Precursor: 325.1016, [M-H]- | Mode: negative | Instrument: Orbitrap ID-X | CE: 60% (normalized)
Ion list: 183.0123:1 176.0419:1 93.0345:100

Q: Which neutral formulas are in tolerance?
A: C18H18N2O2S (-0.1 ppm), C26H14 (-2.1 ppm), C20H19ClO2 (+4.7 ppm); 30 CHNOPSFCl formulas within 5 ppm
Q: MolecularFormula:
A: C18H18N2O2S
Q: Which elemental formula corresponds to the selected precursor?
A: C18H17N2O2S-
Q: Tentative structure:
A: N#Cc1c(NC(=O)CCOc2ccccc2)sc2c1CCCC2
